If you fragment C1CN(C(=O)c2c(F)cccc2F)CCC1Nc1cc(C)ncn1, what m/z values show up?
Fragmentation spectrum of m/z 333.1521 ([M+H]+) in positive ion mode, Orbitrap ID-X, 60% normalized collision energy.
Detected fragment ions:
141.0142 100 C7H3F2O+
122.0709 9 C6H8N3+
110.0708 40 C5H8N3+
83.0600 4
